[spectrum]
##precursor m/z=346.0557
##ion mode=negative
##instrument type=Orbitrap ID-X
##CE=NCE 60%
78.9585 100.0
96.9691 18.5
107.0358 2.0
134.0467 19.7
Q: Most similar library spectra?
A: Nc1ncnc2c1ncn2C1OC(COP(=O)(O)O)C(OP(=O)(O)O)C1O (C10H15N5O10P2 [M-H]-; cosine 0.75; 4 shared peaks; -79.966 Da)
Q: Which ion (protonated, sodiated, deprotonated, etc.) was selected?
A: [M-H]-
Q: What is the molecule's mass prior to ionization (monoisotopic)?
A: 347.0631
Q: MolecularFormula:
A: C10H14N5O7P
Q: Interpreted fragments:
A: 134.0467 C5H4N5-; 96.9691 H2O4P-; 78.9585 O3P-
Q: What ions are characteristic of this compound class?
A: 134.0467 = deprotonated adenine; 96.9691 = dihydrogen phosphate; 78.9585 = metaphosphate
Q: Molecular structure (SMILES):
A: OC1C(COP(=O)(O)O)OC(n2cnc3c(N)ncnc32)C1O
Q: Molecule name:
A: 5'-adenylic acid
Q: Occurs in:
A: Homo sapiens, Caenorhabditis elegans, Phaseolus vulgaris, Arabidopsis thaliana
